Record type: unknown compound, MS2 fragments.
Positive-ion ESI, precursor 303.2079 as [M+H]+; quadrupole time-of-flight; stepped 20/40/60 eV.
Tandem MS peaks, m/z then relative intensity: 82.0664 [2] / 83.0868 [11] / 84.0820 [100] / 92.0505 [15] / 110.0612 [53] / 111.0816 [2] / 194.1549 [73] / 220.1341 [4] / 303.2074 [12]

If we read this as [M+H]+, the neutral should be 303.2079 - 1.0073 = 302.2006 Da.
Got 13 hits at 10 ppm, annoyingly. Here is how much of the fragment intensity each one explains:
C15H27FN2O3 +0.2 ppm, 98%
C18H26N2O2 +4.0 ppm, 100%
C11H23FN8O +9.1 ppm, 100%
Result: C18H26N2O2 (+4.0 ppm, RDBE 7). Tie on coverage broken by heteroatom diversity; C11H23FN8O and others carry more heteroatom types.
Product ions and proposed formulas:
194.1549 C12H20NO+, loss of C6H7NO
110.0612 C6H8NO+, loss of C12H19NO
92.0505 C6H6N+, loss of C12H21NO2
84.0820 C5H10N+, loss of C13H17NO2; tetrahydropyridinium (piperidine type)
83.0868 C6H11+, loss of C12H16N2O2
Compound: Cc1ccnc(OC2CCN(C(=O)C(C)C3CCC3)CC2)c1; Formula: C18H26N2O2
